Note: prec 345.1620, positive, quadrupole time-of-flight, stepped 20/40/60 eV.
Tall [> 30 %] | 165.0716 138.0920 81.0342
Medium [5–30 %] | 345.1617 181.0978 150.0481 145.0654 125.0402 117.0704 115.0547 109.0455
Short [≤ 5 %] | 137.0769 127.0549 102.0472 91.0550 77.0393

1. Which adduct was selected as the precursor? [M+H]+
2. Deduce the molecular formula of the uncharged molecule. C19H21FN2O3
3. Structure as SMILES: O=C(NC1CCCOc2c(F)cccc21)N(Cc1ccoc1)C1CC1
